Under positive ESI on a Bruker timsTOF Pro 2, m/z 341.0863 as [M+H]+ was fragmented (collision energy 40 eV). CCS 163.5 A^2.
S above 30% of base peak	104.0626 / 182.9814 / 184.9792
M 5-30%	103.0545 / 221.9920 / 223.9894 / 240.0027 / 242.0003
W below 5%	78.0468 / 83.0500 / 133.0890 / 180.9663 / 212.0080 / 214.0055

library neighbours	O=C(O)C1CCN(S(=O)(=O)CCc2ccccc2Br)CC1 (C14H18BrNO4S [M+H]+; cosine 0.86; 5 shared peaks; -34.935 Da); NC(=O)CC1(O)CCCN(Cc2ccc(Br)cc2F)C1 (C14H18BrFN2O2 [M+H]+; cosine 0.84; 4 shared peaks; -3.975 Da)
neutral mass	340.0786
formula	C15H21BrN2O2
smiles	CN(CCc1ccc(Br)cc1)C(=O)NCC1CCOC1
